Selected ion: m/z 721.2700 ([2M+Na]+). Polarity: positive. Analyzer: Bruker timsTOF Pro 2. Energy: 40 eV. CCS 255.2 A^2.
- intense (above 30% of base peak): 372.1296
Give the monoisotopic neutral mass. 349.1402
Write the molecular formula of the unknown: C18H18F3N3O
Main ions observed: 372.1296 C18H18F3N3NaO+
